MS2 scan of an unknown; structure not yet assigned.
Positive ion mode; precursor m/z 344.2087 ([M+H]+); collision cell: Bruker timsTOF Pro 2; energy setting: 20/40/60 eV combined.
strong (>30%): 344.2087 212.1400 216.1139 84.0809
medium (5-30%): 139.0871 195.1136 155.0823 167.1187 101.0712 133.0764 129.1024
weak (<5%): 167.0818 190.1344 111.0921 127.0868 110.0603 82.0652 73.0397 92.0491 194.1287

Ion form [M+H]+; neutral M computed as 344.2087 - 1.0073 = 343.2014.
Exam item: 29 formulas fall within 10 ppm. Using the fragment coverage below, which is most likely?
C15H26FN5O3 -1.6 ppm, 87%
C18H25N5O2 +1.7 ppm, 100%
C16H30N3O3P -3.1 ppm, 87%
C13H26ClN9 +4.2 ppm, 100%
C15H29N5O2S -8.1 ppm, 87%
Product-ion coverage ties C18H25N5O2 with C13H26ClN9; formula assigned as C18H25N5O2 (+1.7 ppm, RDBE 9).
Formulas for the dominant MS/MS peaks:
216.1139 C12H14N3O+, loss of C6H12N2O
212.1400 C10H18N3O2+, loss of C8H8N2
195.1136 C10H15N2O2+, loss of C8H11N3
139.0871 C7H11N2O+, loss of C11H15N3O
84.0809 C5H10N+, loss of C13H16N4O2
Likely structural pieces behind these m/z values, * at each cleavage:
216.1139 *C(=O)NCCCn1c(C)nc2ccccc21
212.1400 *CCCNC(=O)NC1CCCCNC1=O
The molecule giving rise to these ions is Cc1nc2ccccc2n1CCCNC(=O)NC1CCCCNC1=O (C18H25N5O2).
